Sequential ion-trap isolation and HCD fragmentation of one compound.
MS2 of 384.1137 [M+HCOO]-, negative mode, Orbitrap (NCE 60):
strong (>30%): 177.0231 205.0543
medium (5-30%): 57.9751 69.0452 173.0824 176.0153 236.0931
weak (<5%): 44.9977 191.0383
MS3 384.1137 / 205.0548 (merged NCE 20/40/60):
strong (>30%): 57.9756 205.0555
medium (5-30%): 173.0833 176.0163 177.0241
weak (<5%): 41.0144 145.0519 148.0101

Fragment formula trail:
C18H18N5O3S-, minus C9H9NO3 gives C9H9N4S-
1. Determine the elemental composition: C17H17N5OS
2. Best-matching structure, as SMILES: CCn1c(SCC(=O)Nc2ccccc2)nnc1-c1cccnc1
